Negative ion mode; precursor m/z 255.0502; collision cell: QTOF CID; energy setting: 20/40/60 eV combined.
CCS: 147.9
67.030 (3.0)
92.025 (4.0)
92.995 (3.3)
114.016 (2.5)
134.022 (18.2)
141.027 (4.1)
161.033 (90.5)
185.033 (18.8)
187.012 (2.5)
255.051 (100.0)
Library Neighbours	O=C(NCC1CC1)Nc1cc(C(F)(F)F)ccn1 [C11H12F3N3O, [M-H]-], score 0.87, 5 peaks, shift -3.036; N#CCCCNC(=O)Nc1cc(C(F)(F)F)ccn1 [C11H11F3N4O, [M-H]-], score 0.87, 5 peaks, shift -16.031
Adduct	[M-H]-
Neutral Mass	256.0572
Candidate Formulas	C10H7F3N4O (+1.1 ppm), C8H12F3N2O2P (-5.4 ppm), C12H16O2S2 (-6.6 ppm), C11H16Cl2F2 (-8.7 ppm), C7H16N2O4S2 (+9.1 ppm); 27 CHNOPSFCl formulas within 10 ppm
Formula	C10H7F3N4O
Fragments	161.033 C6H4F3N2-; 141.027 C6H3F2N2-; 92.025 C4H2N3-
Smiles	FC(F)(F)c1ccnc(NC(=O)c2cc[nH]n2)c1
